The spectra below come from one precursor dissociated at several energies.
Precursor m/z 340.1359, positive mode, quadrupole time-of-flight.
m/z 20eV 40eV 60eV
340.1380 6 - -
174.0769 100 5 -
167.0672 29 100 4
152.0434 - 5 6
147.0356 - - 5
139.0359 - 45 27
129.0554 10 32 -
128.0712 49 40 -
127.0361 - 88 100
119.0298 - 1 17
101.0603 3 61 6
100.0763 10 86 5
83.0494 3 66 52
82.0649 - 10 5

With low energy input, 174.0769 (C7H12NO4+) is the prominent product ion; with high energy input, 127.0361 (C7H5F2+) is.
1. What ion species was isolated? [M+H]+
2. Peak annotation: 174.0769 C7H12NO4+, 167.0672 C10H9F2+, 139.0359 C8H5F2+, 129.0554 C6H9O3+, 128.0712 C6H10NO2+, 127.0361 C7H5F2+, 101.0603 C5H9O2+, 100.0763 C5H10NO+
3. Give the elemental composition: C17H19F2NO4
4. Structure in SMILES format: CC1CC(C(=O)NC2(c3ccc(F)cc3F)CCC2)OC1C(=O)O
